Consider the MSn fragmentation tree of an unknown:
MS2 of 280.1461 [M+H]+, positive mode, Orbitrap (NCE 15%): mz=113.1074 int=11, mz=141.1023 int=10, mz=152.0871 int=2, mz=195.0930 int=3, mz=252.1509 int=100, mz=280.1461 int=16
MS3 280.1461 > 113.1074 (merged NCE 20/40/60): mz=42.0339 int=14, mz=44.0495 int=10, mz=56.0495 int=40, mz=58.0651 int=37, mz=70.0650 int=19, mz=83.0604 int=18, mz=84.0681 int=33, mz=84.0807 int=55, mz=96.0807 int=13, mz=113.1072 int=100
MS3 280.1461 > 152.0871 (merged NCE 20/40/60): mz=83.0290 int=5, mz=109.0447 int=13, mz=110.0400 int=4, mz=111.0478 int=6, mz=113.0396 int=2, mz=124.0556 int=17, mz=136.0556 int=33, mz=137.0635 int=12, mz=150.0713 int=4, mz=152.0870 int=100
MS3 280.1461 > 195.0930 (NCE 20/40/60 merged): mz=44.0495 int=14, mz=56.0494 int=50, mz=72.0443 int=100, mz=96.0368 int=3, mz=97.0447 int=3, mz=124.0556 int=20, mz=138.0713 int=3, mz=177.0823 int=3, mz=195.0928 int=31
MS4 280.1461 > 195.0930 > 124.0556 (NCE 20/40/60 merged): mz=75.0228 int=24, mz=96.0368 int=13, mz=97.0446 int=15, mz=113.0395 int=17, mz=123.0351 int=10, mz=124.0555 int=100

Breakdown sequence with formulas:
C14H19FN3O2+ -(C8H6FNO2)-> C6H13N2+
C14H19FN3O2+ -(C4H7NO)-> C10H12FN2O+ -(C3H5NO)-> C7H7FN+
Formula	C14H18FN3O2
Smiles	CCC1C(=O)NCCN1CC(=O)Nc1cccc(F)c1
